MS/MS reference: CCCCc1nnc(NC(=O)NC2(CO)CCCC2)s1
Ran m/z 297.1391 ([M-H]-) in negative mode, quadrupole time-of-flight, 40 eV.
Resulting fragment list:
peakList = [(156.0601, 100), (140.0717, 2), (114.0368, 2), (72.9866, 32)]
Collision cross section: 189.1
